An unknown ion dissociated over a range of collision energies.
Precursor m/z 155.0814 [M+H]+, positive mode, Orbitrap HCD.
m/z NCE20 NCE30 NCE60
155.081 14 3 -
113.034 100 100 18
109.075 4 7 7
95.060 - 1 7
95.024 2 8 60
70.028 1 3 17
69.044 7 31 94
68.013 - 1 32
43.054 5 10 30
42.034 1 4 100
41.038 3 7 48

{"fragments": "113.034 C4H5N2O2+, 95.024 C4H3N2O+, 69.044 C3H5N2+, 43.054 C3H7+, 41.038 C3H5+", "formula": "C7H10N2O2", "smiles": "CC(C)n1cc(C(=O)O)cn1"}
